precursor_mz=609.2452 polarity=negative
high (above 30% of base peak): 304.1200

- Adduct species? [2M-H]-
- what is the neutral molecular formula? C16H19NO5
- Instrument: Bruker timsTOF Pro 2
- CE: 20 eV
- CCS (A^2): 234.2
